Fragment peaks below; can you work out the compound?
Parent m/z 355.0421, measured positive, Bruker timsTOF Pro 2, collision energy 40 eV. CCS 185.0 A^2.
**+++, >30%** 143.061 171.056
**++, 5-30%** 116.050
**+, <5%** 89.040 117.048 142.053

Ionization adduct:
[M+H]+
What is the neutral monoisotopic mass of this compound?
354.0342
What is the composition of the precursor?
C17H12ClN4OS+
Label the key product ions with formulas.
171.056 C10H7N2O+, 143.061 C9H7N2+
Ion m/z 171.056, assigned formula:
C10H7N2O+
Which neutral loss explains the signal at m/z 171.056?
C7H5ClN2S
Top-ranked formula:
C17H11ClN4OS
Note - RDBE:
14
Contained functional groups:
amide, benzene ring, pyrazole, thiazole, aryl chloride
Structure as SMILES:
O=C(Nc1nc2ccc(Cl)cc2s1)c1cccc(-n2cccn2)c1
